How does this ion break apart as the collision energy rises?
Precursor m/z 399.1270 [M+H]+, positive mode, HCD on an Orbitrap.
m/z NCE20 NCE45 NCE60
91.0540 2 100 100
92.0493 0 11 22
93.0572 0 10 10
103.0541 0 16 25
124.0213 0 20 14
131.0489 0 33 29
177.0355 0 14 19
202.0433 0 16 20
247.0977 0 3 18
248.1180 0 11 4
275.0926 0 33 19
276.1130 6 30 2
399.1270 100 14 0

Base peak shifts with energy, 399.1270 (C23H19N4OS+) first, then 91.0540 (C7H7+) at the top of the ramp.
FRAGMENTS: 276.1130 C17H14N3O+, 248.1180 C16H14N3+, 202.0433 C10H8N3S+, 177.0355 C8H7N3S+, 131.0489 C9H7O+, 124.0213 C6H6NS+, 103.0541 C8H7+, 93.0572 C6H7N+
FORMULA: C23H18N4OS
SMILES: c1(CSC2=Nc3ccccc3C3=NC(Cc4ccccc4)C(=O)N23)ccncc1
